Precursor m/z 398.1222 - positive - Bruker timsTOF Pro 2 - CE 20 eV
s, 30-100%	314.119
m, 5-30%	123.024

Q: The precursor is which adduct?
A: [M+H]+
Q: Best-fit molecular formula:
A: C22H20FNO3S
Q: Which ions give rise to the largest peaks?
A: 314.119 C18H17FNO3+, 123.024 C7H4FO+
Q: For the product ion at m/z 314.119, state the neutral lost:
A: C4H4S
Q: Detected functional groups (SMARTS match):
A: amide; methoxy; benzene ring; thiophene; aryl fluoride
Q: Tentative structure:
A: COc1cc2c(cc1OC)C(c1cccs1)N(C(=O)c1ccc(F)cc1)CC2
